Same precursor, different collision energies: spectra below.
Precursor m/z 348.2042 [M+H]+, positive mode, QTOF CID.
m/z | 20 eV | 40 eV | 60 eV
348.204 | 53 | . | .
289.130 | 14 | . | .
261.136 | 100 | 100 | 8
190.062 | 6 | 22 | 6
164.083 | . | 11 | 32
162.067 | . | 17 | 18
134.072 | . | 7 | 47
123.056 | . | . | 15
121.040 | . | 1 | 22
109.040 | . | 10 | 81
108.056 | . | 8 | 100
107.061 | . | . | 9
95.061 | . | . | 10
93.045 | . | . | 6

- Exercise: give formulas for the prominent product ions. 289.130 C14H17N4O3+, 261.136 C13H17N4O2+, 190.062 C9H8N3O2+, 164.083 C8H10N3O+, 162.067 C8H8N3O+, 134.072 C7H8N3+, 123.056 C6H7N2O+, 121.040 C6H5N2O+
- Give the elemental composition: C17H25N5O3
- Assigned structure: CCN(C)C(=O)C(NC(=O)c1oc(-c2cnn(C)c2)nc1C)C(C)C
